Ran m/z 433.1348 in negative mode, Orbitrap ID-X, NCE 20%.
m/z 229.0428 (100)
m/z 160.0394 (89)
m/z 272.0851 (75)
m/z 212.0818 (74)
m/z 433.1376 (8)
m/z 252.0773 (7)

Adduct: [M-H]-
Formula: C23H22N4O3S
Fragments: 272.0851 C14H14N3OS-
Name: N-PHENYL-6-({2-[2-(PHENYLFORMAMIDO)ACETAMIDO]ETHYL}SULFANYL)PYRIDINE-3-CARBOXAMIDE
Smiles: O=C(CNC(=O)c1ccccc1)NCCSc1ccc(C(=O)Nc2ccccc2)cn1
